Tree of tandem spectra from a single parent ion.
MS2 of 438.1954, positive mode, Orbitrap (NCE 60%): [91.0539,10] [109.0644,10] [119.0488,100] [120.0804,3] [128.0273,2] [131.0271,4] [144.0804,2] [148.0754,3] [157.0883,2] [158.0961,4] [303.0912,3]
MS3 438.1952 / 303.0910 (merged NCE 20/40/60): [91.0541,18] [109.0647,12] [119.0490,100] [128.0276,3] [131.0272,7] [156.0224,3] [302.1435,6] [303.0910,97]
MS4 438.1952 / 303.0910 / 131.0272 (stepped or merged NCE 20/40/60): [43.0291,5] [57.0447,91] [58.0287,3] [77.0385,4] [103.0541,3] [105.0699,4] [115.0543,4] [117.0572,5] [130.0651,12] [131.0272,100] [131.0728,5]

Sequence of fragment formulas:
C23H28N5O2S+, minus C9H13N gives C14H15N4O2S+
{"adduct": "[M+H]+", "formula": "C23H27N5O2S", "smiles": "CCc1cccc(C)c1NC(=O)CSc1nnc(CNC(=O)c2cccc(C)c2)n1C"}
